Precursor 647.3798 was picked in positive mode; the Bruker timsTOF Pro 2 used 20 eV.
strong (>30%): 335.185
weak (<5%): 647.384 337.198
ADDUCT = [2M+Na]+
FORMULA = C18H24N4O
PRECURSOR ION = C36H48N8NaO2+
RDBE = 9
